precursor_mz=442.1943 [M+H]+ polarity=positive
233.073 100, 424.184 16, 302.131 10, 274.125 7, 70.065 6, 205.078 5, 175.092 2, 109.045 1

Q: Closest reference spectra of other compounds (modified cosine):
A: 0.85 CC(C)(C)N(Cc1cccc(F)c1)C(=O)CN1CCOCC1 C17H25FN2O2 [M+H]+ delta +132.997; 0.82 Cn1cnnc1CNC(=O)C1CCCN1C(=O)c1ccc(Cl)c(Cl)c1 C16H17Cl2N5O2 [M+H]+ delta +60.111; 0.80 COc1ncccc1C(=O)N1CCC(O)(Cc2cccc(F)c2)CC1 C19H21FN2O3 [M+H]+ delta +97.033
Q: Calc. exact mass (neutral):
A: 441.1864
Q: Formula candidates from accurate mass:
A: C17H30F6NO3P (+0.6 ppm), C21H26F3N3O4 (-1.2 ppm), C24H25F2N3O3 (+1.4 ppm), C19H34ClF2N3S2 (+4.4 ppm); 79 CHNOPSFCl formulas within 5 ppm
Q: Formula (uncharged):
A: C24H25F2N3O3
Q: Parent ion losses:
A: H2O (water) to 424.184
Q: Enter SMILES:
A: Cc1cc(-c2noc(CCC(=O)N3CCCC3CC(O)c3ccc(F)cc3)n2)ccc1F
Q: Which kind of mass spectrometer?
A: Orbitrap ID-X
Q: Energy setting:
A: 15% (normalized)
